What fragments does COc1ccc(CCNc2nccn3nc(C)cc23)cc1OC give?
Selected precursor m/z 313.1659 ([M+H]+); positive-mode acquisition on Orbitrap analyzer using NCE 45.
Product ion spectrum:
m/z 79.054 : 2 C6H7+ / 103.054 : 2 C8H7+ / 105.070 : 12 C8H9+ / 133.065 : 10 C9H9O+ / 134.073 : 6 C9H10O+ / 135.044 : 3 C8H7O2+ / 135.080 : 5 C9H11O+ / 149.082 : 2 C7H9N4+ / 150.068 : 49 C9H10O2+ / 165.091 : 100 C10H13O2+
